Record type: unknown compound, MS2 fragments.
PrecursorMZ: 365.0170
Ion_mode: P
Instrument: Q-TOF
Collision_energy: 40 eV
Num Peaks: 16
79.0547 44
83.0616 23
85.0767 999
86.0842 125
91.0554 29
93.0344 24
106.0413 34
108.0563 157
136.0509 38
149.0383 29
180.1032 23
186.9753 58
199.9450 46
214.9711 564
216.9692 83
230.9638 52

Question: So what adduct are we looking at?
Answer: [M+H]+
Question: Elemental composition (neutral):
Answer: C12H17BrN2O4S
Question: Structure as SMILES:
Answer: COc1cc(Br)c(S(=O)(=O)N2CCNCC2)cc1OC
Question: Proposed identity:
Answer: 1-(2-bromo-4,5-dimethoxybenzenesulfonyl)piperazine
